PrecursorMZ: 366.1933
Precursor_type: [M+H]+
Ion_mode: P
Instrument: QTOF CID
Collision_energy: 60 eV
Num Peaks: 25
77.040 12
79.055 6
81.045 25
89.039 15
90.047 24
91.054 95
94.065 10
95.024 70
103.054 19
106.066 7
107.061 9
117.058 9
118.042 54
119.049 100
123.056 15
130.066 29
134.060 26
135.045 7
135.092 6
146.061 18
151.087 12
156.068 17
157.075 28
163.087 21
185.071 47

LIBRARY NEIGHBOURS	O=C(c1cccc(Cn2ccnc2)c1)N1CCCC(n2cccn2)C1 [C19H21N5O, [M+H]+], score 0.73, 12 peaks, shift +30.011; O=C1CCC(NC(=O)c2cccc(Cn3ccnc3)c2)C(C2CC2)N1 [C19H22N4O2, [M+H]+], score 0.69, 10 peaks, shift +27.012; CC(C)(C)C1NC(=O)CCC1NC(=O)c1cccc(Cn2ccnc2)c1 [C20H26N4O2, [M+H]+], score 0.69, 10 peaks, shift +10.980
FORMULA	C20H23N5O2
DIAGNOSTIC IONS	91.054 = benzyl/tropylium
RDBE	12
GROUPS	amide, benzene ring, imidazole, pyrazole
SMILES	O=C(NCC1CCCOC1c1cn[nH]c1)c1cccc(Cn2ccnc2)c1
